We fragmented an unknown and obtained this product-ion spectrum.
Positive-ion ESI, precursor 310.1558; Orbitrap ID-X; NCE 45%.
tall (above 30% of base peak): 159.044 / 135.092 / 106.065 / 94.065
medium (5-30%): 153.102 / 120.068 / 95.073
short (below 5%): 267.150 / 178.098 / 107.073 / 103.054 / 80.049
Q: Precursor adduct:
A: [M+H]+
Q: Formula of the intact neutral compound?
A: C18H19N3O2
Q: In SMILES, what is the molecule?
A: Cc1c(C(=O)NCc2cccc(N(C)C)n2)oc2ccccc12
